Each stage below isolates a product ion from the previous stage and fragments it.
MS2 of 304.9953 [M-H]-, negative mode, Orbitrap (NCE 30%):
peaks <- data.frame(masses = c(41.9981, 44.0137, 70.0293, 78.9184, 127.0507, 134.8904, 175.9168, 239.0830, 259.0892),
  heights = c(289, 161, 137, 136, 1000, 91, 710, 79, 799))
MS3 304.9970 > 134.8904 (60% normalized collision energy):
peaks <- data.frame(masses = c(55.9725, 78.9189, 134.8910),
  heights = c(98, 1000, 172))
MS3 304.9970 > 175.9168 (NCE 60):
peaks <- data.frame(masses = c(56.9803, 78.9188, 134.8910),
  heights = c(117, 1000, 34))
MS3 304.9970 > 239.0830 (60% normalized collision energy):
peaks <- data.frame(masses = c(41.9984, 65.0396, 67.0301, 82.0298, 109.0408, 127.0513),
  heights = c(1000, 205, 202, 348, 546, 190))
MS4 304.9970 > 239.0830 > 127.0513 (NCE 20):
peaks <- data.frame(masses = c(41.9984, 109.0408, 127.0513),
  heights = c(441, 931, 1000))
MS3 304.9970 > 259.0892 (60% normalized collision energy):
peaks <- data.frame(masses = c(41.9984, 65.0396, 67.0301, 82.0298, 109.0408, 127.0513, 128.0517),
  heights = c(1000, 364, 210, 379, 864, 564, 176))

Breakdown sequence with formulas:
C10H14BrN2O2S- -(C6H11NO2)-> C4H3BrNS-
Formula	C10H15BrN2O2S
Smiles	O=C(NC(C)CC(C)O)c1c(C)nsc1Br
